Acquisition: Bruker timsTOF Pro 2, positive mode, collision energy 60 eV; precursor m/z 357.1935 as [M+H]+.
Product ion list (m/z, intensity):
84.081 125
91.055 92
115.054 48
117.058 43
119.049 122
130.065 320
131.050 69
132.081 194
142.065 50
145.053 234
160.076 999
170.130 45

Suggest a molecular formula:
C19H24N4O3
Give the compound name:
2-{2-oxo-2-[3-(2-oxoimidazolidin-1-yl)piperidin-1-yl]ethyl}-1,2,3,4-tetrahydroisoquinolin-1-one
Write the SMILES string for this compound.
O=C(CN1CCc2ccccc2C1=O)N1CCCC(N2CCNC2=O)C1
